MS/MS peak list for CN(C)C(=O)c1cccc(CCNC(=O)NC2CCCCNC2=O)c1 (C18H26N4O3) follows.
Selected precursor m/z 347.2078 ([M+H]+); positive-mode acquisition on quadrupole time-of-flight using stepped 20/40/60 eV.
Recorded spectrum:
• 84.082 = 58 = C5H10N+
• 129.103 = 100 = C6H13N2O+
• 131.050 = 2 = C9H7O+
• 148.077 = 4 = C9H10NO+
• 155.083 = 2 = C7H11N2O2+
• 174.056 = 4 = C10H8NO2+
• 176.108 = 4 = C11H14NO+
• 193.134 = 5 = C11H17N2O+
• 219.114 = 15 = C12H15N2O2+
CCS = 180.9
